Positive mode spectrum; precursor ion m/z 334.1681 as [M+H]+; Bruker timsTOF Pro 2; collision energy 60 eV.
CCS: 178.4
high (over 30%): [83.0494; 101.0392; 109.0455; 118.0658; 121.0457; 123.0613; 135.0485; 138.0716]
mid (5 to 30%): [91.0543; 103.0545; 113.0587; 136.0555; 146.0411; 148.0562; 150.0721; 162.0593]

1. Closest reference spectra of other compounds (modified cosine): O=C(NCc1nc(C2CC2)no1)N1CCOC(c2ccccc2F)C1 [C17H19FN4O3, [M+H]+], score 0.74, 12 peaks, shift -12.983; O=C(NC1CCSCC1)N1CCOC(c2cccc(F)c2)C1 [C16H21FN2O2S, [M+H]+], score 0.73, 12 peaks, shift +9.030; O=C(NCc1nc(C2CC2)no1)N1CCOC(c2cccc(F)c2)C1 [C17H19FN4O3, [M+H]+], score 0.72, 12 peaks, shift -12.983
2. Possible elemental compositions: C16H20FN5O2 (+2.2 ppm), C16H28FNOS2 (+3.6 ppm), C17H29Cl2NO (-5.4 ppm); 37 CHNOPSFCl formulas within 10 ppm
3. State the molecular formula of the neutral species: C16H20FN5O2
4. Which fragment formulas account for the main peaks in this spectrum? 138.0716 C8H9FN+; 135.0485 C8H6FN+; 123.0613 C8H8F+; 121.0457 C8H6F+; 109.0455 C7H6F+; 103.0545 C8H7+; 91.0543 C7H7+; 83.0494 C5H7O+
5. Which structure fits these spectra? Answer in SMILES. Cc1nnnn1C(Cc1cccc(F)c1)C(=O)NCC1CCOC1
